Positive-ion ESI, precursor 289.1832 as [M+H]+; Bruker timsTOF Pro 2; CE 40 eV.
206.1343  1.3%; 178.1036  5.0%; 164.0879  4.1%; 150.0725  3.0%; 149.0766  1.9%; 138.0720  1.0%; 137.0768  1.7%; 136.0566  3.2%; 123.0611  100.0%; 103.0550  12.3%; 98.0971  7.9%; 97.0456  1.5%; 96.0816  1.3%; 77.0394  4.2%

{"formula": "C16H21FN4", "name": "1-[(5-fluoro-2-methylphenyl)methyl]-3-[(1H-1,2,3-triazol-1-yl)methyl]piperidine", "smiles": "Cc1ccc(F)cc1CN1CCCC(Cn2ccnn2)C1"}
